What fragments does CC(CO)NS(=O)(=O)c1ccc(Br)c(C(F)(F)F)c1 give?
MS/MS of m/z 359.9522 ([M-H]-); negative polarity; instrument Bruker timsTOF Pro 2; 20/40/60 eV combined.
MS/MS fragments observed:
359.952 999 C10H10BrF3NO3S-
238.932 577
78.919 338 Br-
301.910 254 C7H4BrF3NO2S-
237.948 89
222.937 87 C7H3BrF3-
286.900 40 C7H3BrF3O2S-
Collision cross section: 160.9
